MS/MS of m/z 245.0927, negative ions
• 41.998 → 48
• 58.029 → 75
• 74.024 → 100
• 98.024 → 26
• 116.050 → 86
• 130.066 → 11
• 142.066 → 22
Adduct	[M-H]-
Neutral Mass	246.1004
Formula	C13H14N2O3
Fragments	142.066 C10H8N-, 130.066 C9H8N-, 116.050 C8H6N-, 98.024 C4H4NO2-, 74.024 C2H4NO2-, 58.029 C2H4NO-, 41.998 CNO-
Diagnostic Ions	74.024 = glycinate; 41.998 = cyanate
Smiles	CC(=O)NC(Cc1c[nH]c2ccccc12)C(=O)O
Name	N-Acetyl-L-tryptophan
Instrument	Orbitrap ID-X
Collision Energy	NCE 60
